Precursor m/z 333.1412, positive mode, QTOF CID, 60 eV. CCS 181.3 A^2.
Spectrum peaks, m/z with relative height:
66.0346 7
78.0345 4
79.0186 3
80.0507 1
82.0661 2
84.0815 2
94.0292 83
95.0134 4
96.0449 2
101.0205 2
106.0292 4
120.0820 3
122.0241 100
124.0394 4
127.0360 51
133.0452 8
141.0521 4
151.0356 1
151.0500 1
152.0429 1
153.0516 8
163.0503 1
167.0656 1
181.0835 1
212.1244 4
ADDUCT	[M+H]+
PRECURSOR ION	C18H19F2N2O2+
FRAGMENTS	212.1244 C12H16F2N+; 153.0516 C9H7F2+; 141.0521 C8H7F2+; 133.0452 C9H6F+; 127.0360 C7H5F2+; 122.0241 C6H4NO2+; 106.0292 C6H4NO+; 94.0292 C5H4NO+
FORMULA	C18H18F2N2O2
RDBE	10
GROUPS	amide, phenol, benzene ring, pyridine, piperidine, aryl fluoride
SMILES	O=C(c1ccc(O)nc1)N1CCC(Cc2cccc(F)c2F)CC1
NAME	5-{4-[(2,3-difluorophenyl)methyl]piperidine-1-carbonyl}pyridin-2-ol
